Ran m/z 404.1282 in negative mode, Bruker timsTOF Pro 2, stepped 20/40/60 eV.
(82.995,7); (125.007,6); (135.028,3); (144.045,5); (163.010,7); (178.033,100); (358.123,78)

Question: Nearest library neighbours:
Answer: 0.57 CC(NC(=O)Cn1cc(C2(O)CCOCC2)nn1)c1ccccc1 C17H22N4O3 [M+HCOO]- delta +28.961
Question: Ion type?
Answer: [M+HCOO]-
Question: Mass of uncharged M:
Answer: 359.1304
Question: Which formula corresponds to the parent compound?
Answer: C18H21N3O3S
Question: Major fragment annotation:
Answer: 358.123 C18H20N3O3S-; 178.033 C9H8NOS-; 163.010 C8H5NOS-; 82.995 C4H3S-
Question: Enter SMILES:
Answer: Cc1oc(-c2ccsc2)nc1CC(=O)N1CC(NC(=O)C2CCC2)C1
